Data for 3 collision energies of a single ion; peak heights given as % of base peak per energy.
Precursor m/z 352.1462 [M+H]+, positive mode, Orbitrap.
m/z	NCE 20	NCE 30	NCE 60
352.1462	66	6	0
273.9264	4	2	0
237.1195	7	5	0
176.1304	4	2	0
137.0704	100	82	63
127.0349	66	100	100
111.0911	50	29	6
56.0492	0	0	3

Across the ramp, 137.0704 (C7H9N2O+) is the base peak at the low end and 127.0349 (C7H5F2+) at the high end.
- Which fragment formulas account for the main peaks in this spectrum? 137.0704 C7H9N2O+, 127.0349 C7H5F2+, 111.0911 C6H11N2+
- Which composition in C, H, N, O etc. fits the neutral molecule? C17H19F2N3O3
- Proposed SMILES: Cc1nn(C)c(C)c1C(=O)N(CCC(=O)O)Cc1ccc(F)c(F)c1
